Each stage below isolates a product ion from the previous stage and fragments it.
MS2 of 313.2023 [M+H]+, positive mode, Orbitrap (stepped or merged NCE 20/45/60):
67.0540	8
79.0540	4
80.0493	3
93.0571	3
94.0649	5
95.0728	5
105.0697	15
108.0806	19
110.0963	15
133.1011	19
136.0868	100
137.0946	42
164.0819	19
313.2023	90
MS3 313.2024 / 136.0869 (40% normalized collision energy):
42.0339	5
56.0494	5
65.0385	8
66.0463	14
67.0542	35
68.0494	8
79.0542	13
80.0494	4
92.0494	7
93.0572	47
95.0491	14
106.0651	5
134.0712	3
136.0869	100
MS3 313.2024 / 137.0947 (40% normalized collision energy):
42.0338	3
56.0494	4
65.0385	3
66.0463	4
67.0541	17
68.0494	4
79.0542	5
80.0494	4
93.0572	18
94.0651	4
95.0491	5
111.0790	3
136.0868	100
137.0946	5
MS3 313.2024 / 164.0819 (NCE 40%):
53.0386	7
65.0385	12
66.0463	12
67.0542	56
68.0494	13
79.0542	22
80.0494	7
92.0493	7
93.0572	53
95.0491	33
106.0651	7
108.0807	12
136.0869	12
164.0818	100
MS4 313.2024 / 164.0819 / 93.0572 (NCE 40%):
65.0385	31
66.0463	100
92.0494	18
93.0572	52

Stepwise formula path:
C18H25N4O+, minus C11H15NO gives C7H10N3+
C18H25N4O+, minus C11H14NO gives C7H11N3+
C18H25N4O+, minus C10H15N gives C8H10N3O+, minus C2H3N2O gives C6H7N+
FORMULA: C18H24N4O
SMILES: CCc1ccc(CCNC(=O)C2CCCc3nnn(C)c32)cc1
